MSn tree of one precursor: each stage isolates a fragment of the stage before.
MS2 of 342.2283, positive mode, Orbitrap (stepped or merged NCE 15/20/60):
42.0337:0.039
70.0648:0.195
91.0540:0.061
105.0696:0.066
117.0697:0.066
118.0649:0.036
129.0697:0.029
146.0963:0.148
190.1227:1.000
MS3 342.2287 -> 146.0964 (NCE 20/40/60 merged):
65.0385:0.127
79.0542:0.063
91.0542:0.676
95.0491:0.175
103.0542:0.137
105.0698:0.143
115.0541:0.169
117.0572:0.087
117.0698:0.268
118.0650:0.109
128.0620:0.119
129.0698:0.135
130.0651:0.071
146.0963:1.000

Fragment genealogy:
C19H28N5O+ -(C9H16N4O)-> C10H12N+
Q: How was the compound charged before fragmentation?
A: [M+H]+
Q: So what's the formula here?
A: C19H27N5O
Q: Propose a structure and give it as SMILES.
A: CC(c1nnnn1C1CCCCC1)N1CCOC(c2ccccc2)C1
Q: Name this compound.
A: 4-[1-(1-cyclohexyl-1H-1,2,3,4-tetrazol-5-yl)ethyl]-2-phenylmorpholine
